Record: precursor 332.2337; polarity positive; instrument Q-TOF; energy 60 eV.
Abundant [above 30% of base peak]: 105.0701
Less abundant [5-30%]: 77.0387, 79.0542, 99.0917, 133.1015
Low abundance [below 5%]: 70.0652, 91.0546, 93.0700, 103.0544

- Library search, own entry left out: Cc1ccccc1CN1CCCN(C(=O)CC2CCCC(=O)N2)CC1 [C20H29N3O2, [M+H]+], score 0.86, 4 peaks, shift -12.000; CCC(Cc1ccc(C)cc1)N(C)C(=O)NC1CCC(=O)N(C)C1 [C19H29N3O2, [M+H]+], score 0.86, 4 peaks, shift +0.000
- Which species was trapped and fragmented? [M+H]+
- Based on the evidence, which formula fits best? C19H29N3O2
- Main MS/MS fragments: 133.1015 C10H13+, 99.0917 C5H11N2+, 93.0700 C7H9+, 79.0542 C6H7+, 77.0387 C6H5+
- Substructure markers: 77.0387 = phenyl
- Which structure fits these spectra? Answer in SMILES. CCNC(=O)CN1CCN(C(=O)C(C)(C)c2ccccc2C)CC1
